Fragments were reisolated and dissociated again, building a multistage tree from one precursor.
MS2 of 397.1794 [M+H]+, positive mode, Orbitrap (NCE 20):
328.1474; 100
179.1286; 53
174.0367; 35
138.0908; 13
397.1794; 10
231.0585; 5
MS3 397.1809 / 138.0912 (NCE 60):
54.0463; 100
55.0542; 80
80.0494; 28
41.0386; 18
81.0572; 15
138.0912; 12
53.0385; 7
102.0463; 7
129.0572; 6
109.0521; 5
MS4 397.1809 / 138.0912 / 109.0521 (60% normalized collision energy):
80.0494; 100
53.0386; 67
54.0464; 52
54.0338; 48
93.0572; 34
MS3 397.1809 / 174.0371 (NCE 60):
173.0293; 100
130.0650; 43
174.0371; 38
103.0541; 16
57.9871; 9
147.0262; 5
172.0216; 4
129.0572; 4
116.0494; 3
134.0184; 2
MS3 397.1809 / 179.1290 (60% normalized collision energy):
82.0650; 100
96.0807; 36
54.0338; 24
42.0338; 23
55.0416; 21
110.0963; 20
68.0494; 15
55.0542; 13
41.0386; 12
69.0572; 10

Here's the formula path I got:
C20H25N6OS+, minus C12H13N5S gives C8H12NO+, minus C2H5 gives C6H7NO+
C20H25N6OS+, minus C10H17N5O gives C10H8NS+
C20H25N6OS+, minus C11H10N2OS gives C9H15N4+
Molecular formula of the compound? C20H24N6OS
Structure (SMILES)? O=C(CN1CCC(Cn2ccnn2)CC1)NC(c1ccccc1)c1nccs1
